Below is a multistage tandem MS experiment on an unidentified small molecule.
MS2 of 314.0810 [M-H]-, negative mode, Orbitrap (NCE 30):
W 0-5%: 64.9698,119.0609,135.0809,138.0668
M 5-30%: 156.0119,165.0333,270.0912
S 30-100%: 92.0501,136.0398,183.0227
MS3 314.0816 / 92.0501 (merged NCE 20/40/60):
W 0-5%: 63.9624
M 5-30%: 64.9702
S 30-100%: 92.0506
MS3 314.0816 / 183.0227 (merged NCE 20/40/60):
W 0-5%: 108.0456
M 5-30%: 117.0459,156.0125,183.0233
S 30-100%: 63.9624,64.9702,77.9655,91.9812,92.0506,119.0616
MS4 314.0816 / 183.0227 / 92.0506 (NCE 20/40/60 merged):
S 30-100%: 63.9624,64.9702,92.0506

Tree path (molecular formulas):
C12H16N3O5S-, minus C6H10N2O5S gives C6H6N-
C12H16N3O5S-, minus C5H9NO3 gives C7H7N2O2S-, minus CHNO2S gives C6H6N-
Formula	C12H17N3O5S
Smiles	O=C(O)c1cccc(CCNS(=O)(=O)N2CCOCC2)n1
